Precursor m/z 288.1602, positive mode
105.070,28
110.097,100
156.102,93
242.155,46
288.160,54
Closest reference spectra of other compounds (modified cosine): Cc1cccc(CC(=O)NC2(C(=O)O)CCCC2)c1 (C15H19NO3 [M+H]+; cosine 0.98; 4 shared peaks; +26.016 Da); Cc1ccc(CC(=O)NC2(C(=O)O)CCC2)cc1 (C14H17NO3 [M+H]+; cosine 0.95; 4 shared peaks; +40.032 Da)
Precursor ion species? [M+H]+
Formula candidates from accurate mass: C17H21NO3 (+2.7 ppm), C15H18FN5 (-5.9 ppm), C12H21F4NO2 (+7.2 ppm), C10H18FN7O2 (+8.1 ppm), C14H25NO3S (-9.0 ppm); 17 CHNOPSFCl formulas within 10 ppm
MolecularFormula: C17H21NO3
What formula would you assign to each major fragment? 242.155 C16H20NO+; 156.102 C8H14NO2+; 110.097 C7H12N+; 105.070 C8H9+
Which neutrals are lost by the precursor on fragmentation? CH2O2 (formic acid (or H2O + CO)) to 242.155
Please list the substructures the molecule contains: carboxylic acid, amide, benzene ring
SMILES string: Cc1ccccc1CC(=O)N1CC2(CCCC2)C1C(=O)O
Instrument: Bruker timsTOF Pro 2
Energy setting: 20 eV
Collision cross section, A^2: 167.5
